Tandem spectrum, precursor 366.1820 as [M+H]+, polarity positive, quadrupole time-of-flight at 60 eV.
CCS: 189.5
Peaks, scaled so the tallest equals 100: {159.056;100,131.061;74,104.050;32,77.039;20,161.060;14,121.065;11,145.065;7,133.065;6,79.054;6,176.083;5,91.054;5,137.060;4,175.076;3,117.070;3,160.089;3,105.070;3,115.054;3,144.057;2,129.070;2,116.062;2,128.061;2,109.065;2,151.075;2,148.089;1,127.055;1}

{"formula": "C21H23N3O3", "smiles": "COc1ccc(C2CCCN2C(=O)c2cn3ccc(C)cc3n2)c(OC)c1", "name": "2-(2,4-dimethoxyphenyl)-1-{7-methylimidazo[1,2-a]pyridine-2-carbonyl}pyrrolidine"}
